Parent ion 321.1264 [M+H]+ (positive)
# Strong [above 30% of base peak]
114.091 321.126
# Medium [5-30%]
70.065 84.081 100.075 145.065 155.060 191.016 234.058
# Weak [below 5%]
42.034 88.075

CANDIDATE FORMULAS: C16H20N2O3S (-1.1 ppm), C14H14F2N6O (-1.8 ppm), C12H23ClF2O5 (-3.4 ppm); 30 CHNOPSFCl formulas within 5 ppm
FORMULA: C16H20N2O3S
SMILES: O=S(=O)(NCCN1CCOCC1)c1ccc2ccccc2c1
INSTRUMENT: Orbitrap ID-X
COLLISION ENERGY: NCE 20/45/60 merged
